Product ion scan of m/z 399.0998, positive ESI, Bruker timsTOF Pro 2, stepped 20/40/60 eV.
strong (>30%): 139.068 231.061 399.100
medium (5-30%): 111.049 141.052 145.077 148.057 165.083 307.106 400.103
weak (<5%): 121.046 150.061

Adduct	[M+H]+
Formula	C18H17F3N2O3S
Groups	amide, aniline nitrogen, sulfonamide, benzene ring, aryl fluoride
Smiles	O=C(CCc1c(F)cccc1F)Nc1cc(N2CCCS2(=O)=O)ccc1F
